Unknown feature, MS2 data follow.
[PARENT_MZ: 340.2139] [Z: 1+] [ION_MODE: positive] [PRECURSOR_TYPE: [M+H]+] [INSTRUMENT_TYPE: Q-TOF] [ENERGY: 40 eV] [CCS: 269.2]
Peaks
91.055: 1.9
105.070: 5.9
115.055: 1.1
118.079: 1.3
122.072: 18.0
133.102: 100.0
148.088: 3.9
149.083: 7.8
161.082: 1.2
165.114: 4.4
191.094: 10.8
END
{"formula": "C19H25N5O", "smiles": "Cc1cc(C)c(CNC(=O)N2CCN(c3ncccn3)CC2)c(C)c1"}
